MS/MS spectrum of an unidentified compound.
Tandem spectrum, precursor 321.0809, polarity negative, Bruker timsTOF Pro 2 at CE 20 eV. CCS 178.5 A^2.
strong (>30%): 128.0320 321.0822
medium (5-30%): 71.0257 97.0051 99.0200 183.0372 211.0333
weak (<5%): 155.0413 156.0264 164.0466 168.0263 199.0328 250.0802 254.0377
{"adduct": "[M-H]-", "formula": "C14H12F2N4O3", "smiles": "Fc1cc(F)cc(NC(=O)C(=O)NCc2nc(C3CC3)no2)c1"}
